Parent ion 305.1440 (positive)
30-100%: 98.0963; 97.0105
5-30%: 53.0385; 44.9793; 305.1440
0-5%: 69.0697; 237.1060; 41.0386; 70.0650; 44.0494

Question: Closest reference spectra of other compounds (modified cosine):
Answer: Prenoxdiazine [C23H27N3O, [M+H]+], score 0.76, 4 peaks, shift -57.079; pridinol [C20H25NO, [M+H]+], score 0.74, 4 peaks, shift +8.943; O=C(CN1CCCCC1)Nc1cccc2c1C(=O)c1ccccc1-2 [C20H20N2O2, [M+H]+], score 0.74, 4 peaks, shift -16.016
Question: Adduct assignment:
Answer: [M+H]+
Question: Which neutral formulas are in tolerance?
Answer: C12H18F6N2 (-2.3 ppm), C15H20N4OS (+3.1 ppm), C14H22ClFN2O2 (+4.4 ppm), C13H22FN2O3P (+5.0 ppm); 16 CHNOPSFCl formulas within 5 ppm
Question: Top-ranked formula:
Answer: C15H20N4OS
Question: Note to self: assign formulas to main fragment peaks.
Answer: 237.1060 C12H17N2OS+; 98.0963 C6H12N+; 97.0105 C5H5S+; 70.0650 C4H8N+; 69.0697 C5H9+; 53.0385 C4H5+; 41.0386 C3H5+
Question: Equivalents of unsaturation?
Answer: 8
Question: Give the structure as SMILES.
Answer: O=C(NCc1cccs1)N1CCC(Cn2ccnc2)CC1
Question: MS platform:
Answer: Orbitrap ID-X, MSn scans merged into one pseudo-MS2
Question: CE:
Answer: stepped or merged NCE 20/30/40/60
